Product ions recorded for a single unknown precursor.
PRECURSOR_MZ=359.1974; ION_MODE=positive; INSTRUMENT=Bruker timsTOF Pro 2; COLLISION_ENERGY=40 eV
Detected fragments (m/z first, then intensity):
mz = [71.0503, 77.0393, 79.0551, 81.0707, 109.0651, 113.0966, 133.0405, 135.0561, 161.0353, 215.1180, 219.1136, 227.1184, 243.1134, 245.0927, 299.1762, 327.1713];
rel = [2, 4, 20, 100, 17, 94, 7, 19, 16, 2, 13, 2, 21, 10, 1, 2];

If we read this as [M+H]+, the neutral should be 359.1974 - 1.0073 = 358.1901 Da.
For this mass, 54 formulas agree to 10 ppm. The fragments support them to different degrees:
C13H26N8O2S +0.5 ppm, 94%
C20H26N2O4 +2.4 ppm, 100%
C14H27N6O3P +5.3 ppm, 95%
Best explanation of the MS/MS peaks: C20H26N2O4 (+2.4 ppm, RDBE 9).
Which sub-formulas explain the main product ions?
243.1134 C14H15N2O2+, loss of C6H12O2
135.0561 C7H7N2O+, loss of C13H20O3
113.0966 C7H13O+, loss of C13H14N2O3
81.0707 C6H9+, loss of C14H18N2O4
79.0551 C6H7+, loss of C14H20N2O4
Fragment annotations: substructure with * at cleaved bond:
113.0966 *C1(OC)CCCCC1
81.0707 *C1(*)CCCCC1
Top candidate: 5-(1-methoxycyclohexyl)-3-[4-(oxan-4-yloxy)phenyl]-1,2,4-oxadiazole, C20H26N2O4, SMILES c1cc(OC2CCOCC2)ccc1-c1noc(C2(OC)CCCCC2)n1
